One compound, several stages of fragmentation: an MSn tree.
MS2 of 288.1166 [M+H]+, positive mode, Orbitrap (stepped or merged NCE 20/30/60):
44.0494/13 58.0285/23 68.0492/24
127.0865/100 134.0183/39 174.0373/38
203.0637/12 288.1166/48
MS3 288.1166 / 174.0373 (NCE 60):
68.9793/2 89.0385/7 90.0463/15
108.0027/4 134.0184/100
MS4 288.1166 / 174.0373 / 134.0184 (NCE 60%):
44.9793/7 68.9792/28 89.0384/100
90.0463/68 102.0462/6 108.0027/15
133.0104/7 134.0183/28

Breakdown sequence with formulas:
C15H18N3OS+, minus C5H10N2O gives C10H8NS+, minus C2H2N gives C8H6S+
Which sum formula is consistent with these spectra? C15H17N3OS. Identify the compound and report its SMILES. CNC(=O)C1CN(Cc2nc(-c3ccccc3)cs2)C1.
